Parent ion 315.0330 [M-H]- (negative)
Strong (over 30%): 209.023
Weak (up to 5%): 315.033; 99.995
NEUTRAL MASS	316.0397
FORMULA	C11H13ClN4O3S
PRECURSOR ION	C11H12ClN4O3S-
SMILES	CS(=O)(=O)CCn1ccc(NC(=O)c2cc(Cl)c[nH]2)n1
NAME	4-chloro-N-[1-(2-methanesulfonylethyl)-1H-pyrazol-3-yl]-1H-pyrrole-2-carboxamide
INSTRUMENT	Bruker timsTOF Pro 2
COLLISION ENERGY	20 eV
CCS	179.6
